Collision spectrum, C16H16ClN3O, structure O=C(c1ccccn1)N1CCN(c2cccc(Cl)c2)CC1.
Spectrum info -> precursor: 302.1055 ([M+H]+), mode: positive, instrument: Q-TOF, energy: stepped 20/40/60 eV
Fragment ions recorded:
strong (>30%): 78.034 [C5H4N+] 149.072 [C8H9N2O+] 302.106 [C16H17ClN3O+]
medium (5-30%): 105.045 [C6H5N2+] 106.029 [C6H4NO+] 118.065 [C8H8N+] 154.042 [C8H9ClN+] 175.087 [C10H11N2O+] 259.064 [C14H12ClN2O+] 284.096 [C16H15ClN3+]
weak (<5%): 119.073 [C8H9N+] 145.077 [C9H9N2+]
CCS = 167.7
